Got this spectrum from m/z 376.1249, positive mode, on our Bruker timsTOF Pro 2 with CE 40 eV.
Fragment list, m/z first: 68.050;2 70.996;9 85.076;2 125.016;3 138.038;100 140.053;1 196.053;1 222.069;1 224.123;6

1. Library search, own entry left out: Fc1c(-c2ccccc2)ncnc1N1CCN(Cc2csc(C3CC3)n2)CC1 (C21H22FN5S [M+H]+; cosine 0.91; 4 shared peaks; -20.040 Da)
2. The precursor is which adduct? [M+H]+
3. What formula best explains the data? C19H22ClN3OS
4. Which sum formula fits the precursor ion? C19H23ClN3OS+
5. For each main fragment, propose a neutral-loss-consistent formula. 138.038 C7H8NS+; 125.016 C7H6Cl+
6. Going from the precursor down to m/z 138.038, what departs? C12H15ClN2O
7. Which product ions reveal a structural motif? 125.016 = chlorobenzyl
8. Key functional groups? amide, tertiary amine, benzene ring, piperazine, thiazole, aryl chloride
9. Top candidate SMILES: c1(CC(=O)N2CCN(Cc3csc(C4CC4)n3)CC2)ccccc1Cl
